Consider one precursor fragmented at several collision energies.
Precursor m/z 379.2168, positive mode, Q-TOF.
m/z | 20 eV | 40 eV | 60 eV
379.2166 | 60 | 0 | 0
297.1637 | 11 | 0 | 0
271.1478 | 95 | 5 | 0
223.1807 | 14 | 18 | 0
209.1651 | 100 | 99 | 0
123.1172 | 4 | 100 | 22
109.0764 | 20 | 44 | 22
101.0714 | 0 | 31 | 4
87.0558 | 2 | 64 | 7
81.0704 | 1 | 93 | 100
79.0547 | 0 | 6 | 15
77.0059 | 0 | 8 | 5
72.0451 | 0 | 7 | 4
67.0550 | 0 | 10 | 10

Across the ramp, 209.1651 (C12H21N2O+) is the base peak at the low end and 81.0704 (C6H9+) at the high end.
Which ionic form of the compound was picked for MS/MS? [M+H]+. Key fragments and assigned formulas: 297.1637 C15H25N2O2S+, 271.1478 C13H23N2O2S+, 223.1807 C13H23N2O+, 209.1651 C12H21N2O+, 123.1172 C9H15+, 109.0764 C6H9N2+, 101.0714 C4H9N2O+, 87.0558 C3H7N2O+. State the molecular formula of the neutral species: C19H30N4O2S. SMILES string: CC(NC(=O)CN1CCS(=O)CC1c1cnn(C)c1)C1CC2CCC1C2.
